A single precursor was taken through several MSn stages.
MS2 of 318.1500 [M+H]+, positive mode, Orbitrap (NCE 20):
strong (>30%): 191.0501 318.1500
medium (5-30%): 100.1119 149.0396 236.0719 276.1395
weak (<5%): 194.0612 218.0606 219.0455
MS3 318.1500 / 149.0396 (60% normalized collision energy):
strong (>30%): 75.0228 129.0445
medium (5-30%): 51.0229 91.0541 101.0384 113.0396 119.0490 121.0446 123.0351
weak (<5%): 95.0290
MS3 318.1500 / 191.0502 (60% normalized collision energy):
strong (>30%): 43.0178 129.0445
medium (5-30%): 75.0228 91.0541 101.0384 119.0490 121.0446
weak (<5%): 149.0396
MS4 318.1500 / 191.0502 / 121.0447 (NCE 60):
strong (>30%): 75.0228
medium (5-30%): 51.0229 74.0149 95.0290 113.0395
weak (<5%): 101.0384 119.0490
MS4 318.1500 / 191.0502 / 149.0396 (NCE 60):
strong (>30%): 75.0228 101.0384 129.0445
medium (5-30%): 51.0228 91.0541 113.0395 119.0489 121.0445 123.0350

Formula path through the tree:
C18H21FNO3+, minus C9H15NO2 gives C9H6FO+
C18H21FNO3+, minus C7H13NO gives C11H8FO2+, minus C3H2O2 gives C8H6F+
C18H21FNO3+, minus C7H13NO gives C11H8FO2+, minus C2H2O gives C9H6FO+
Formula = C18H20FNO3
Smiles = CC(=O)C1=C(O)C(=O)N(C2CCCCC2)C1c1ccc(F)cc1
